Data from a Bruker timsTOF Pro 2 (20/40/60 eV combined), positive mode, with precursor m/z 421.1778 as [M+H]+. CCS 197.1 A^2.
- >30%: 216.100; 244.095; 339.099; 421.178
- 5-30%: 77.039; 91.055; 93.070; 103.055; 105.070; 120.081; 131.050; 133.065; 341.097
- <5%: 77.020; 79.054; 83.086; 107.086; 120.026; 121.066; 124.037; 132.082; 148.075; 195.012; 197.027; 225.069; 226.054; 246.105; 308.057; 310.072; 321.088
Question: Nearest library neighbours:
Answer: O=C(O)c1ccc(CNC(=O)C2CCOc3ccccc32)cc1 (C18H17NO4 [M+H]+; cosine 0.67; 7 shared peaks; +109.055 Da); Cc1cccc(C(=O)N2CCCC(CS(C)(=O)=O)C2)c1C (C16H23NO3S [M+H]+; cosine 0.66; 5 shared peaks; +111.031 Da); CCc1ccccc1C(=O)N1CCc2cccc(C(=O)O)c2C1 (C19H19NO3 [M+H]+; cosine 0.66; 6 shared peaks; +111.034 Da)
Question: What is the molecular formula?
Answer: C19H27F3N2O3S
Question: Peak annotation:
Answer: 339.099 C13H18F3N2O3S+, 244.095 C12H13F3NO+, 216.100 C11H13F3N+
Question: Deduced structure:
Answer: CNS(=O)(=O)c1cc(C(=O)N(CCC(F)(F)F)C2CCCCC2)cc(C)c1C
